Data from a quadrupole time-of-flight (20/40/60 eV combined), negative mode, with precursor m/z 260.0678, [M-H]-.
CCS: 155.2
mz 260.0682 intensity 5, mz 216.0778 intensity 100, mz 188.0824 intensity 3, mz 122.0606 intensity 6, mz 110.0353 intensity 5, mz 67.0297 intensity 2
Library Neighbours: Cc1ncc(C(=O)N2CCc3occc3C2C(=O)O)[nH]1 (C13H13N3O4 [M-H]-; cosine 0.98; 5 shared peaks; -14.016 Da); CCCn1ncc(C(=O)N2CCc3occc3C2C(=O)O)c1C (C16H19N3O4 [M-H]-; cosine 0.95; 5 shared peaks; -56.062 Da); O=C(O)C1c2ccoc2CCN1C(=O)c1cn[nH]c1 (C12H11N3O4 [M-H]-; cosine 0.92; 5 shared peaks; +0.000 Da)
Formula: C12H11N3O4
Fragments: 216.0778 C11H10N3O2-; 122.0606 C7H8NO-; 110.0353 C4H4N3O-
Smiles: O=C(O)C1c2ccoc2CCN1C(=O)c1cnc[nH]1
